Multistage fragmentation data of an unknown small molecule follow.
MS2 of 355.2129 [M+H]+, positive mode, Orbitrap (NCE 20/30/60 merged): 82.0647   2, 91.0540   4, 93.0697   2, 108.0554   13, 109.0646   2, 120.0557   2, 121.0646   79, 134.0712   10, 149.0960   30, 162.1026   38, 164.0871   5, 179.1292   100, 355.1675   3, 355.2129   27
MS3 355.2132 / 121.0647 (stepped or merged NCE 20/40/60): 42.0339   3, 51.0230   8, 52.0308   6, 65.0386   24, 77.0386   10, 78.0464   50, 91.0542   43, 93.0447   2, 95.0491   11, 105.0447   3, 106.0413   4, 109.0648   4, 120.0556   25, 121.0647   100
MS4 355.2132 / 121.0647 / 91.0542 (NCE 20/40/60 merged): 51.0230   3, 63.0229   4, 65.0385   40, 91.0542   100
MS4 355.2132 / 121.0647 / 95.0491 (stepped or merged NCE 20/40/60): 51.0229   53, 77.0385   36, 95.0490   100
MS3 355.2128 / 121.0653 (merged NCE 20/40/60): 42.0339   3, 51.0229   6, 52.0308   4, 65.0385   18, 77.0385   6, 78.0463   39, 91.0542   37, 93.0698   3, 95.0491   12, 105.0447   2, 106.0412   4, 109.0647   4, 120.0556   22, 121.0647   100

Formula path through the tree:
C20H27N4O2+, minus C12H18N4O gives C8H9O+, minus CH2O gives C7H7+
C20H27N4O2+, minus C12H18N4O gives C8H9O+, minus C2H2 gives C6H7O+
formula	C20H26N4O2
smiles	CCC(C(=O)NC1CCCN(c2cccnn2)C1)c1ccc(OC)cc1
name	2-(4-methoxyphenyl)-N-[1-(pyridazin-3-yl)piperidin-3-yl]butanamide
